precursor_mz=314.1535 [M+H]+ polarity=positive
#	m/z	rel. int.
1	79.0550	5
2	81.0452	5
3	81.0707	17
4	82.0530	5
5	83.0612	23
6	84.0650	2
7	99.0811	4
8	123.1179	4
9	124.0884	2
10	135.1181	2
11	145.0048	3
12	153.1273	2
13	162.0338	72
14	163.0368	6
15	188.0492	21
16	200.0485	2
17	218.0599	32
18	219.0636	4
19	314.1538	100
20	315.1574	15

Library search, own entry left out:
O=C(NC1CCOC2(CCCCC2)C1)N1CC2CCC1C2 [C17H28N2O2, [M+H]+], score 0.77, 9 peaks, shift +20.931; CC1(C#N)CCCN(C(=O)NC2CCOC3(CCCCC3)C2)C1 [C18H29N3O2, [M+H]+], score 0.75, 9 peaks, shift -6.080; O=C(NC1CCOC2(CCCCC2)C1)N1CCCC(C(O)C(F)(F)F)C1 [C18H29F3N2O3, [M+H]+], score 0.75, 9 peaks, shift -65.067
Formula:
C14H23N3O3S
What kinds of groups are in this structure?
sulfonamide, pyrazole
SMILES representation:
Cn1nccc1S(=O)(=O)NC1CCOC2(CCCCC2)C1
Can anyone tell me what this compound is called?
1-methyl-N-{1-oxaspiro[5.5]undecan-4-yl}-1H-pyrazole-5-sulfonamide
Instrument:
Bruker timsTOF Pro 2
Which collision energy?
20/40/60 eV combined
Collision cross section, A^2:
180.3
